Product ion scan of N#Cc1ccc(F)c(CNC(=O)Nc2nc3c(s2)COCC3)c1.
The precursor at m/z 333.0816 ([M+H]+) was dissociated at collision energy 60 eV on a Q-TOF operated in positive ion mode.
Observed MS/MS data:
[68.049,22]; [100.022,121]; [107.030,28] (C7H4F+); [127.033,999] (C5H7N2S+); [134.041,69] (C8H5FN+); [153.012,116]; [157.043,39] (C6H9N2OS+)
